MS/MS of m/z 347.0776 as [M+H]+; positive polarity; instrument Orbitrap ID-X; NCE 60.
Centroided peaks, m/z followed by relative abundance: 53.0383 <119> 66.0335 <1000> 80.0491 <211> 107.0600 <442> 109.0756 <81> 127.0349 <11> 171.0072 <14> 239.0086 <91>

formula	C16H12F2N4OS
smiles	Cc1ncnc(C(=O)Nc2nc(-c3ccc(F)cc3F)cs2)c1C
name	N-[4-(2,4-Difluorophenyl)-1,3-thiazol-2-yl]-5,6-dimethylpyrimidine-4-carboxamide
